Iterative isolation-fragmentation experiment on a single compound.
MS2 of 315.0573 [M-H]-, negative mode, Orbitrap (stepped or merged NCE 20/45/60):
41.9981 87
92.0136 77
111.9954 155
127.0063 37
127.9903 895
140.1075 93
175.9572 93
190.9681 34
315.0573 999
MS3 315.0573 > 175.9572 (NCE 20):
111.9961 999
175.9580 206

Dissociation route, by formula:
C13H16ClN2O3S- -(C8H13NO)-> C5H3ClNO2S-
Formula	C13H17ClN2O3S
Smiles	CC1(C)CCCC1C(=O)NS(=O)(=O)c1cncc(Cl)c1
